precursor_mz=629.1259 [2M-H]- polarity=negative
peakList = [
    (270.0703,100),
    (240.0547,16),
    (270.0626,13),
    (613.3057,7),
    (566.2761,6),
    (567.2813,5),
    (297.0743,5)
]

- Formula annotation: C14H15ClFNO4
- Formula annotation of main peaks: 270.0703 C13H14ClFNO2-
- Sum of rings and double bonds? 7
- Which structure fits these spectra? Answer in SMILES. O=C(CC1CCCO1)NC(C(=O)O)c1ccc(Cl)c(F)c1
- Instrument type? Bruker timsTOF Pro 2
- Which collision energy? stepped 20/40/60 eV
- CCS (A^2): 247.8
